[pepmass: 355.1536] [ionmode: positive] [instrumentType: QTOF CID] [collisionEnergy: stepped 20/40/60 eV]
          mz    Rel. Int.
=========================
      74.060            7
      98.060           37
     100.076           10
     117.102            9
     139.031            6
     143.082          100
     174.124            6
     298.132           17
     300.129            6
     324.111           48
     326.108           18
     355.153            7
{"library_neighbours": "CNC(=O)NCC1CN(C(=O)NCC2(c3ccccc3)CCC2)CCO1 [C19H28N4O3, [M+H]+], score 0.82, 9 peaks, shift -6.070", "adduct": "[M+H]+", "candidate_formulas": "C13H23F5O5 (-0.7 ppm), C21H22O5 (-1.1 ppm), C17H18F4N4 (-1.2 ppm), C16H23ClN4O3 (+1.3 ppm), C12H24FN4O5P (-1.4 ppm); 70 CHNOPSFCl formulas within 10 ppm", "formula": "C16H23ClN4O3", "groups": "urea; benzene ring; morpholine; aryl chloride", "smiles": "CNC(=O)NCC1CN(C(=O)NCCc2cccc(Cl)c2)CCO1"}
